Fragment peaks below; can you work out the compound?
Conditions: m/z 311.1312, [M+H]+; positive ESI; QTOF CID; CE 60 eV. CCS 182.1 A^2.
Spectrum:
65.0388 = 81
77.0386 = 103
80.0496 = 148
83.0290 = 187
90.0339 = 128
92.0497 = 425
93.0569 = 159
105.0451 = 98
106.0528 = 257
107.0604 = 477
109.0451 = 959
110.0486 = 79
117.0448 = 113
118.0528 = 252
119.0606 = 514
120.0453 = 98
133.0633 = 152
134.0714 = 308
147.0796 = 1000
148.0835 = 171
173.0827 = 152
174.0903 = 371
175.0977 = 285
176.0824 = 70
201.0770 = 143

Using [M+H]+, the arithmetic 311.1312 - 1.0073 gives 310.1239 Da for M.
38 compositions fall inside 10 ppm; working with C17H15FN4O (+3.0 ppm; RDBE 12).
Identify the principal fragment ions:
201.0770 C10H9N4O+, loss of C7H7F
175.0977 C9H11N4+, loss of C8H5FO
173.0827 C9H9N4+, loss of C8H7FO
109.0451 C7H6F+, loss of C10H10N4O; fluorobenzyl
92.0497 C6H6N+, loss of C11H10FN3O
The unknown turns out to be 2-(3-fluorophenyl)-N-[4-(3-methyl-1H-1,2,4-triazol-5-yl)phenyl]acetamide; its formula is C17H15FN4O and its SMILES is Fc1cccc(CC(=O)Nc2ccc(-c3nc(C)n[nH]3)cc2)c1.
